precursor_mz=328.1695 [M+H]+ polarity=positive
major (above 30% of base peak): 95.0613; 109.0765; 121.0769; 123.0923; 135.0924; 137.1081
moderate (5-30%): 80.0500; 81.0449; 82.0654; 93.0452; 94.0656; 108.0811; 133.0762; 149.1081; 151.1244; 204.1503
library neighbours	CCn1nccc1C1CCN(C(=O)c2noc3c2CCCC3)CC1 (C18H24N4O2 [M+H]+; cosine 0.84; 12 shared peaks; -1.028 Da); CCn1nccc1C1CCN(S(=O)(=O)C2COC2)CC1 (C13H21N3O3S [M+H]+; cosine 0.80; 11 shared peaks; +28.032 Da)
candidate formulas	C15H22F5NO (+0.2 ppm), C15H25N3O3S (+1.7 ppm), C13H27FNO5P (+3.5 ppm), C14H30ClNO3S (-3.9 ppm); 35 CHNOPSFCl formulas within 10 ppm
formula	C15H25N3O3S
fragments	151.1244 C9H15N2+; 137.1081 C8H13N2+; 135.0924 C8H11N2+; 123.0923 C7H11N2+; 121.0769 C7H9N2+; 109.0765 C6H9N2+; 95.0613 C5H7N2+; 81.0449 C4H5N2+
groups	methoxy, sulfonamide, piperidine, pyrazole
smiles	CCn1nccc1C1CCN(S(=O)(=O)C2(COC)CC2)CC1
instrument	Bruker timsTOF Pro 2
collision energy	60 eV
ccs	178.6
